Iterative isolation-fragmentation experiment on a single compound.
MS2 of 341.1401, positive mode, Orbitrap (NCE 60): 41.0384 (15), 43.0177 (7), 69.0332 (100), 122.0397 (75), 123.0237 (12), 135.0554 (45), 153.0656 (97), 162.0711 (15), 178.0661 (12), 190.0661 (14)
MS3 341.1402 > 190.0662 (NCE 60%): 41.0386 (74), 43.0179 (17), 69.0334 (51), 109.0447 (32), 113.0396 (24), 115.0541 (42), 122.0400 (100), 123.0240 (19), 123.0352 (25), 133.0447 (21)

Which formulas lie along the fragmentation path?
C18H18FN4O2+ -(C7H9N3O)-> C11H9FNO+
adduct: [M+H]+
formula: C18H17FN4O2
smiles: O=C(NCCc1coc(-c2ccc(F)cc2)n1)c1n[nH]c2c1CCC2
